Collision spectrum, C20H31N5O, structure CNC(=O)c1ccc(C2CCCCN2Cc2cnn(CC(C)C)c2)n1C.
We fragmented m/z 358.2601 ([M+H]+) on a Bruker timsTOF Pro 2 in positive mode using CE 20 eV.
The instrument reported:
137.108 : 100 (C8H13N2+); 327.219 : 37 (C19H27N4O+); 84.081 : 14 (C5H10N+); 358.260 : 11 (C20H32N5O+); 310.193 : 10 (C19H24N3O+); 284.212 : 9 (C18H26N3+); 234.161 : 7 (C13H20N3O+); 205.134 : 7 (C12H17N2O+); 275.187 : 6; 81.045 : 4 (C4H5N2+); 203.118 : 3 (C12H15N2O+); 301.238 : 3 (C18H29N4+); 191.118 : 2 (C11H15N2O+)
Ion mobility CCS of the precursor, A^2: 195.0
